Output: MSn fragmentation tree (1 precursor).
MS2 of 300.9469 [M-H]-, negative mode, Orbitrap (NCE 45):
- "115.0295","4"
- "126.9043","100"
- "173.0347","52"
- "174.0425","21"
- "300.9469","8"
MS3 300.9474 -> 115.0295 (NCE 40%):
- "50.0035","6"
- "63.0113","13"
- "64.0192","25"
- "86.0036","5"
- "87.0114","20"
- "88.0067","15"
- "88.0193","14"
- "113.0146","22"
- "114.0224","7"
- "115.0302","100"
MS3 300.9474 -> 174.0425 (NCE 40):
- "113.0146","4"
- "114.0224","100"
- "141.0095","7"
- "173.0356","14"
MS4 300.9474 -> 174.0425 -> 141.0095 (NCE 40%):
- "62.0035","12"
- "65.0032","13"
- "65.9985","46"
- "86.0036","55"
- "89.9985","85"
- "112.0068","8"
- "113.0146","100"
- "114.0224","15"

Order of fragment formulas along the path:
C9H6IN2O2- -(C2H3IO2)-> C7H3N2-
C9H6IN2O2- -(I)-> C9H6N2O2- -(CH5O)-> C8HN2O-
Q: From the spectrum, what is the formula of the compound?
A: C9H7IN2O2
Q: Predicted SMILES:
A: c1cc(C(=O)OC)cc2c(I)[nH]nc12
Q: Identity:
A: methyl 3-iodo-1H-indazole-5-carboxylate
